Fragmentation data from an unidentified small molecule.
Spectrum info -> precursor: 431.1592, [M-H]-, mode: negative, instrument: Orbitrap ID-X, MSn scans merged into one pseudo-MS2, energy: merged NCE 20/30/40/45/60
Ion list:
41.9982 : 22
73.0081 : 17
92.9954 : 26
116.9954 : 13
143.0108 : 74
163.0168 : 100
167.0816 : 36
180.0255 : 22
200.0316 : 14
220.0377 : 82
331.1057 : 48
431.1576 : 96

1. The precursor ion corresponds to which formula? C20H23F4N2O4-
2. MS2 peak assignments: 167.0816 C8H11N2O2-, 143.0108 C7H2F3-, 41.9982 CNO-
3. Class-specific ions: 41.9982 = cyanate
4. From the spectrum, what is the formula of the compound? C20H24F4N2O4
5. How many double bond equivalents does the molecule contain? 8
6. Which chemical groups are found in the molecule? amide, ketone, carbamate, benzene ring, piperidine, trifluoromethyl, aryl fluoride
7. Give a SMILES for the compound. CC(C)(C)OC(=O)N1CCC(C(=O)NCC(=O)c2ccc(F)c(C(F)(F)F)c2)CC1
